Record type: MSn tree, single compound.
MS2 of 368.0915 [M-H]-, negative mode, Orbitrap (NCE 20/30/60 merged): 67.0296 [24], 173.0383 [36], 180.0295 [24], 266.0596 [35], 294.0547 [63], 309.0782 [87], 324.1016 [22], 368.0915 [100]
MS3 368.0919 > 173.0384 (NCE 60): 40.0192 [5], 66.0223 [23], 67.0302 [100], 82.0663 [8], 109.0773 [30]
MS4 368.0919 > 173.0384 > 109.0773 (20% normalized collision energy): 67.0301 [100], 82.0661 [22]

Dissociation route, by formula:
C15H18N3O6S- -(C9H9NO4)-> C6H9N2O2S- -(O2S)-> C6H9N2-
Elemental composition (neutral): C15H19N3O6S
Write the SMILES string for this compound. c1(C(=O)O)cc(NS(=O)(=O)c2cnn(C(C)C)c2)c(OC)c(OC)c1
